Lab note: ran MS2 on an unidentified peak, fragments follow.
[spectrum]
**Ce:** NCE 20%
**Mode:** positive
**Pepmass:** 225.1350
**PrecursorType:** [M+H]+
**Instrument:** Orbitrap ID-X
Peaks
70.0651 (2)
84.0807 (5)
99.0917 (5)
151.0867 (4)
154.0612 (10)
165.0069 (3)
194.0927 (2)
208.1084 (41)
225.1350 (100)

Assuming [M+H]+, subtracting the adduct gives 225.1350 - 1.0073 = 224.1277 Da for the neutral.
How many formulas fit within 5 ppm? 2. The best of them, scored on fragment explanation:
C10H16N4O2 +1.8 ppm, 96%
C7H17FN4O3 -3.3 ppm, 74%
Formula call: C10H16N4O2 | +1.8 ppm | RDBE 5
Reading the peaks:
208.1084 C10H14N3O2+, loss of ammonia (H3N)
154.0612 C6H8N3O2+, loss of C4H9N
99.0917 C5H11N2+, loss of C5H6N2O2
84.0807 C5H10N+, loss of C5H7N3O2; tetrahydropyridinium (piperidine type)
Possible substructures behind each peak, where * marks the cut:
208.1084 *C1CCN(c2cc(=O)n(C)c(=O)[nH]2)CC1
99.0917 *N1CCC(N)CC1
Final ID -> Cn1c(=O)cc(N2CCC(N)CC2)[nH]c1=O | C10H16N4O2
